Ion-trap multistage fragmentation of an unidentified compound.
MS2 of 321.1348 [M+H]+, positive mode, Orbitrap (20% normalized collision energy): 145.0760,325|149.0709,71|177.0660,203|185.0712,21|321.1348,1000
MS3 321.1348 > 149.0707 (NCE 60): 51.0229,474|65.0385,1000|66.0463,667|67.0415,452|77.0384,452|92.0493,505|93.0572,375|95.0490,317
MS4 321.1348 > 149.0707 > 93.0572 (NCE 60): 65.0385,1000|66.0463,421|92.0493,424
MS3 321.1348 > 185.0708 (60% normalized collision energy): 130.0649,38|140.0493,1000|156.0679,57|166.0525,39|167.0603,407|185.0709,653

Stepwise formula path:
C18H17N4O2+ -(C10H8N2O)-> C8H9N2O+
C18H17N4O2+ -(C7H8N2O)-> C11H9N2O+
Q: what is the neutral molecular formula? C18H16N4O2. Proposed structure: O=C(Cn1nc(C2CC2)ccc1=O)Nc1cccc2ncccc12.
